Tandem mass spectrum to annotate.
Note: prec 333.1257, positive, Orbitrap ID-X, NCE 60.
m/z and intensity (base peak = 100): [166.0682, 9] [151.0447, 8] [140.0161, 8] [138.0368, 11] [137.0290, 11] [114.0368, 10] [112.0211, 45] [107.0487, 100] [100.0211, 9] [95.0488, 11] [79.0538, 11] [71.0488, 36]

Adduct [M+H]+ -> M = 333.1257 - 1.0073 = 332.1184 Da
Accurate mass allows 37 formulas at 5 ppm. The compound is C17H20N2O3S (-3.1 ppm, 9 rings plus double bonds).
The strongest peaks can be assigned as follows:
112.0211 C5H6NS+, loss of C12H15NO3
107.0487 C7H7O+, loss of C10H14N2O2S
95.0488 C6H7O+, loss of C11H14N2O2S
79.0538 C6H7+, loss of C11H14N2O3S
71.0488 C4H7O+, loss of C13H14N2O2S
Output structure Cc1nc(C2CCCOC2)sc1C(=O)NCc1cccc(O)c1, formula C17H20N2O3S.
